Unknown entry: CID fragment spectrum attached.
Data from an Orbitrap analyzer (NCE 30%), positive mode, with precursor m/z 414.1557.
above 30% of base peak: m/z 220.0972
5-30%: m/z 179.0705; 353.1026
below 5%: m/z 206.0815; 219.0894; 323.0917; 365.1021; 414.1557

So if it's [M+H]+, the molecule itself is 414.1557 - 1.0073 = 413.1484 Da.
70 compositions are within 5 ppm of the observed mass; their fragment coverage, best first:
C13H25F2N7O2S2 +1.2 ppm, 99%
C22H23NO7 +2.4 ppm, 99%
C15H23N7O5S +0.7 ppm, 98%
C23H19N5O3 -0.9 ppm, 91%
Coverage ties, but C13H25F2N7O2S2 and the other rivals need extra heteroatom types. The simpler C22H23NO7 is right (+2.4 ppm; RDBE 12).
Interpretation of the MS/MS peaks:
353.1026 C20H17O6+, loss of C2H7NO
220.0972 C12H14NO3+, loss of C10H10O4
206.0815 C11H12NO3+, loss of C11H12O4
179.0705 C10H11O3+, loss of C12H13NO4
Cleavage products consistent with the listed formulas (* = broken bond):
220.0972 *C1c2c(cc3c(c2OC)OCO3)CCN1C
179.0705 *CCc1cc2c(c(OC)c1*)OCO2
Compound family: Phthalide isoquinolines
Which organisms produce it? Papaver somniferum, Papaver rhoeas, Papaver guerlekense, Papaver commutatum and others
Result: noscapine | C22H23NO7 | COc1ccc2c(c1OC)C(=O)OC2C1c2c(cc3c(c2OC)OCO3)CCN1C
